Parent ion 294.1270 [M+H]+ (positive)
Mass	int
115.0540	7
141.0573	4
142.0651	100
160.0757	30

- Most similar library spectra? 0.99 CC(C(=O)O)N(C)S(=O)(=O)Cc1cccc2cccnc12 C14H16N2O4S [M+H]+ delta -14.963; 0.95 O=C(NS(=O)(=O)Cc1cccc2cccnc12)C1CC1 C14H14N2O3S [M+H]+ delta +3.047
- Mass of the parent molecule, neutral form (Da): 293.1198
- Candidate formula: C14H19N3O2S
- Please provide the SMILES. CN(C)S(=O)(=O)CCNCc1cccc2cccnc12
- Common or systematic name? N,N-dimethyl-2-{[(quinolin-8-yl)methyl]amino}ethane-1-sulfonamide
- Which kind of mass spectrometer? Orbitrap ID-X
- Collision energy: 60% (normalized)
